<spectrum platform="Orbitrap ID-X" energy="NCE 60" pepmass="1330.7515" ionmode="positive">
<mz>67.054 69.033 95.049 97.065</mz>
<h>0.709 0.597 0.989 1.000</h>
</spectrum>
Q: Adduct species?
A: [M+NH4]+
Q: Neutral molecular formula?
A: C67H108O25
Q: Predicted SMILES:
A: CC=C(C)C(=O)OC1CC2C(CC=C3CC(OC4CC(OC)C(OC5CC(OC)C(OC6CC(OC)C(OC7CC(OC)C(OC8CC(OC)C(OC9OC(CO)C(O)C(O)C9O)C(C)O8)C(C)O7)C(C)O6)C(C)O5)C(C)O4)CCC32C)C2(O)CCC(C(C)=O)C12C
